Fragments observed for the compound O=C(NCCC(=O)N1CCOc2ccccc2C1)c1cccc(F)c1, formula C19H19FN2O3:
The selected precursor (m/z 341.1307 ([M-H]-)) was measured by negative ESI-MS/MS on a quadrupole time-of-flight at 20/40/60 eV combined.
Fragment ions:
96.0464=122
138.0363=682
235.0890=1000
CCS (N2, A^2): 177.3
